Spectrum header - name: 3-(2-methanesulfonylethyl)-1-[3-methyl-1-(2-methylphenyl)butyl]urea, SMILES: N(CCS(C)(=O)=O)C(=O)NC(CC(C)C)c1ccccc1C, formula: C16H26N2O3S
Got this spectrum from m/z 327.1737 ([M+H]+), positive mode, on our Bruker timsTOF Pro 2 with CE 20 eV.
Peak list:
m/z, интенсивность
167.0490, 2.9
161.1332, 27.1
126.0391, 6.7
124.0430, 100.0
119.0858, 2.2
105.0701, 67.6
86.0966, 2.6
Collision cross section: 175.4
